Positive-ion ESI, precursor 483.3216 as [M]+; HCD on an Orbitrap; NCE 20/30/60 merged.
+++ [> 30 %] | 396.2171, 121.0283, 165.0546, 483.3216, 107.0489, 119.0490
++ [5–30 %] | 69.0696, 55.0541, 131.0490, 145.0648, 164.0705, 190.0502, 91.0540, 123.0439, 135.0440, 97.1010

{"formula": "C29H43N2O4+", "class": "Anilides", "name": "Otilonium", "smiles": "CCCCCCCCOc1ccccc1C(=O)Nc1ccc(C(=O)OCC[N+](C)(CC)CC)cc1"}
